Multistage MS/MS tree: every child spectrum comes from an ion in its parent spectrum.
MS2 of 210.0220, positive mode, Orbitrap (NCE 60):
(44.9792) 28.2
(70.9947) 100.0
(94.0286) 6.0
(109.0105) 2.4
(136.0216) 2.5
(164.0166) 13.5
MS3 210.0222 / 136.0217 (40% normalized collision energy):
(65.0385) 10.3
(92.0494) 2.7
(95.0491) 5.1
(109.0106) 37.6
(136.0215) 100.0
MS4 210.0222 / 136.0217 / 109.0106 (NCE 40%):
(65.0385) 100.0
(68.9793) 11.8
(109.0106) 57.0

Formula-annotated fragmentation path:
C9H8NO3S+, minus C2H2O3 gives C7H6NS+, minus CHN gives C6H5S+
- Ionized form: [M+H]+
- Determine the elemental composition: C9H7NO3S
- Inferred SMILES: O=C(O)Cc1csc(-c2ccco2)n1
